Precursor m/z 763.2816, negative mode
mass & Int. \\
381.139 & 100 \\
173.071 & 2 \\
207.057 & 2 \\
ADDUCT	[2M-H]-
FORMULA	C20H19FN4O3
SMILES	COc1ccc(-c2n[nH]cc2C(=O)NCCNC(=O)c2ccc(F)cc2)cc1
INSTRUMENT	Bruker timsTOF Pro 2
COLLISION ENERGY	40 eV
CCS	256.7
